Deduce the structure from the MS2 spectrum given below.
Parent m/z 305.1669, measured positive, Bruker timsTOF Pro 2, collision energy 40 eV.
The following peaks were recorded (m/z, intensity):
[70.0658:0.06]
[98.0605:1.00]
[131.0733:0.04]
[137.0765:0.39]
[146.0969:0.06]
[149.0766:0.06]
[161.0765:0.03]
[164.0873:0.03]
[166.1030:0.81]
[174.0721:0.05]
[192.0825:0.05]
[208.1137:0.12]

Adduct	[M+H]+
Formula	C17H21FN2O2
Smiles	Cc1cc(F)cc2c1CN(C(=O)CC1CCCC(=O)N1)CC2
